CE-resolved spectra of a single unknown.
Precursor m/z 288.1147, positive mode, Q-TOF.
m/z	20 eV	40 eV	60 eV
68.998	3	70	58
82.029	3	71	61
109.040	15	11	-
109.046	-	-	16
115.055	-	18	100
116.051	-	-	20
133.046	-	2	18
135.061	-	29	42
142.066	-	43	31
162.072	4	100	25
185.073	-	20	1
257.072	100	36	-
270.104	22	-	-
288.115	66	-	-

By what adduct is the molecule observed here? [M+H]+. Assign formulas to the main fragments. 270.104 C15H13FN3O+; 257.072 C14H10FN2O2+; 135.061 C9H8F+; 133.046 C9H6F+; 109.046 C7H6F+. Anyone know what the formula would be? C15H14FN3O2. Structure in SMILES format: CNC(=O)c1cnc(C=Cc2cc(C)ccc2F)[nH]c1=O.
